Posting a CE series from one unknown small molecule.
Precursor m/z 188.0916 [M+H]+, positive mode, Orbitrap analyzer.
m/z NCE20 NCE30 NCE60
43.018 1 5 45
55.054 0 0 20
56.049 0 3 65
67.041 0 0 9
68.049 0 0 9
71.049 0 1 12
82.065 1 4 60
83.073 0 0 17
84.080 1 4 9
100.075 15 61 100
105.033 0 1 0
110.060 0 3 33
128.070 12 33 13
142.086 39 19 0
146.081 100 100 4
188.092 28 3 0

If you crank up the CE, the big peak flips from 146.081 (C6H12NO3+) to 100.075 (C5H10NO+).
Fragmentation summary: 146.081 C6H12NO3+; 142.086 C7H12NO2+; 128.070 C6H10NO2+; 110.060 C6H8NO+; 100.075 C5H10NO+; 83.073 C5H9N+; 82.065 C5H8N+; 71.049 C4H7O+
Determine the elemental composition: C8H13NO4
What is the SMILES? C1(O)(C(=O)O)CCCN(C(C)=O)C1
